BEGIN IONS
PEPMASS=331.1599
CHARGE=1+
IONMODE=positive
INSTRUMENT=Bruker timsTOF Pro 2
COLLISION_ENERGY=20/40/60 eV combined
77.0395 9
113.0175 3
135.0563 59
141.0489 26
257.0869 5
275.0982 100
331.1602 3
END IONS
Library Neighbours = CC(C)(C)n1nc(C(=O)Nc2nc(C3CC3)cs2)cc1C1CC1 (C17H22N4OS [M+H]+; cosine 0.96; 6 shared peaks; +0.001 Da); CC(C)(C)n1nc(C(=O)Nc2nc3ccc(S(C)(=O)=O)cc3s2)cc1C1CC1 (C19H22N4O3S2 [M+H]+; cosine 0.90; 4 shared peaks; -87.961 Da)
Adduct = [M+H]+
Formula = C17H22N4OS
Fragments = 275.0982 C13H15N4OS+; 141.0489 C6H9N2S+; 135.0563 C7H7N2O+
Neutral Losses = C4H8 (butene) to 275.0982
Smiles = CC(C)(C)n1nc(C2CC2)cc1C(=O)Nc1nc(C2CC2)cs1
